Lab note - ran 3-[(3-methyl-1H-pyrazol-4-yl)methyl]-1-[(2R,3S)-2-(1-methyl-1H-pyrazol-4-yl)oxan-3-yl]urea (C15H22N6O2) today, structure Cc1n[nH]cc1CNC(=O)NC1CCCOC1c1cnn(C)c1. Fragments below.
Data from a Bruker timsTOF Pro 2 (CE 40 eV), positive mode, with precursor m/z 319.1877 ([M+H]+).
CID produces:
<pre>
208.1105=0.04
204.1147=0.04 [C11H14N3O+]
190.0983=0.17 [C10H12N3O+]
182.1313=0.04
165.1029=0.79 [C9H13N2O+]
151.0755=0.03
149.0937=0.04
137.0713=0.17 [C7H9N2O+]
136.0857=0.04 [C7H10N3+]
124.0658=0.03
123.0546=0.03 [C6H7N2O+]
121.0768=0.03 [C7H9N2+]
109.0757=0.06 [C6H9N2+]
105.0444=0.04 [C6H5N2+]
95.0604=1.00 [C5H7N2+]
91.0553=0.03
83.0610=0.06 [C4H7N2+]
82.0633=0.02
</pre>
